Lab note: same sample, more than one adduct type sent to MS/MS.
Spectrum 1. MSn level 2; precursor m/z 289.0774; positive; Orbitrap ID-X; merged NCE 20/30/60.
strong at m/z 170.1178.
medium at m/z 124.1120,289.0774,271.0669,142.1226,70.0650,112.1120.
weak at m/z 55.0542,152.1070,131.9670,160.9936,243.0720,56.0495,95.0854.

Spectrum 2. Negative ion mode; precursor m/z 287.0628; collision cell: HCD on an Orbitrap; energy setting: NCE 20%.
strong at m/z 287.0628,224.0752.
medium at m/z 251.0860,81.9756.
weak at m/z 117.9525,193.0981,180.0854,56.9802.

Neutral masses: 288.0701 from 289.0774 as [M+H]+, 288.0701 from 287.0628 as [M-H]-.
Question: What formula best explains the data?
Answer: C12H17ClN2O2S
Question: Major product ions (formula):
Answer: from the [M+H]+ precursor, 271.0669 C12H16ClN2OS+, 170.1178 C9H16NO2+, 142.1226 C8H16NO+, 124.1120 C8H14N+, 70.0650 C4H8N+
Question: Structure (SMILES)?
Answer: N1(Cc2ncc(Cl)s2)CCC(CC)(C(=O)O)CC1
